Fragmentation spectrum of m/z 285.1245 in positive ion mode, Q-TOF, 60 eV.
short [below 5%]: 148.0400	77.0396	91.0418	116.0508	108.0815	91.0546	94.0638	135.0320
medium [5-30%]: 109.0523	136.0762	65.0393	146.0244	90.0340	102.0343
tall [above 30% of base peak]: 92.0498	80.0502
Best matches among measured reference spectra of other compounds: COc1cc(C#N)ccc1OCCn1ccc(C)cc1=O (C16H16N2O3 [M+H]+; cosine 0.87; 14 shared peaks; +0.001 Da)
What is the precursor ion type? [M+H]+
Theoretical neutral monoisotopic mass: 284.1161
What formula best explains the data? C16H16N2O3
Write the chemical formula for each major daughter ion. 146.0244 C8H4NO2+; 136.0762 C8H10NO+; 109.0523 C6H7NO+; 92.0498 C6H6N+; 80.0502 C5H6N+
Write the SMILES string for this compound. c1cc(OCCn2cccc(C)c2=O)c(OC)cc1C#N
